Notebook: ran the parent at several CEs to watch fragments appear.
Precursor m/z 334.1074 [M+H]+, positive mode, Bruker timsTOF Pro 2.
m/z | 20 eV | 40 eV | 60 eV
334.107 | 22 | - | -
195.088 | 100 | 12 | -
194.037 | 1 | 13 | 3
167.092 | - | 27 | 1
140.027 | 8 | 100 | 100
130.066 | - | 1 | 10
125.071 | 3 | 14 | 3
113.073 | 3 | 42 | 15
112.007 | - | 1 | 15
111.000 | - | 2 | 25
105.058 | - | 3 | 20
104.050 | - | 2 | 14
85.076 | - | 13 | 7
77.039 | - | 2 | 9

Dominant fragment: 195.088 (C8H11N4O2+) at low energy, 140.027 (C7H7ClN+) at high energy.
Q: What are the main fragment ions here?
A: 195.088 C8H11N4O2+, 194.037 C10H9ClNO+, 167.092 C7H11N4O+, 140.027 C7H7ClN+, 130.066 C9H8N+, 112.007 C6H5Cl+, 111.000 C6H4Cl+, 105.058 C7H7N+
Q: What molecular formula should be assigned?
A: C15H16ClN5O2
Q: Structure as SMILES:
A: Cc1c(NC(=O)C2CC(=O)N(c3ccc(Cl)cc3)C2)nnn1C
